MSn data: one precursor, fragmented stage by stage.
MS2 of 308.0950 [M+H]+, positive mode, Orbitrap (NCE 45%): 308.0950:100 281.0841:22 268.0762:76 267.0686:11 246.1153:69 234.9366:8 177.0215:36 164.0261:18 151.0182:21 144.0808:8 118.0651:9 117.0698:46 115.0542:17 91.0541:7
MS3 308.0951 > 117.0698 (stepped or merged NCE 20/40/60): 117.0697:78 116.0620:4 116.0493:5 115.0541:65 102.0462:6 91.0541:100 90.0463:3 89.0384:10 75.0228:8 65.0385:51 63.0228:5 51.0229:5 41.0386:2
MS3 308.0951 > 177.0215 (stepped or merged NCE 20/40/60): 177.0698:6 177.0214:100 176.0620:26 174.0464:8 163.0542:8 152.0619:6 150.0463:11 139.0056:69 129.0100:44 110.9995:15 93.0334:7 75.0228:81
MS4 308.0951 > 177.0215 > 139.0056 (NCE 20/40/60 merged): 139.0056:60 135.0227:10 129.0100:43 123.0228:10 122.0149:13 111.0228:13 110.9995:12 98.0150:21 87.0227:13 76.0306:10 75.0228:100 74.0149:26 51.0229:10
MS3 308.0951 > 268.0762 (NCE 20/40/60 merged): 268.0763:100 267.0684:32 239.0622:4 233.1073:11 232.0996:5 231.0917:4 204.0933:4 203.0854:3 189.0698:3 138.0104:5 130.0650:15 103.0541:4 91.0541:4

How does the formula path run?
C18H15ClN3+ -(C9H9N)-> C9H6ClN2+ -(C3H2)-> C6H4ClN2+
C18H15ClN3+ -(C2H2N)-> C16H13ClN2+
Deduce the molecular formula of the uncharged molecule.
C18H14ClN3
Write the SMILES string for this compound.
Cc1ccc(-c2cc(CC#N)n(-c3ccc(Cl)cc3)n2)cc1
Identity:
[1-(4-chlorophenyl)-3-(4-methylphenyl)-1H-pyrazol-5-yl]acetonitrile
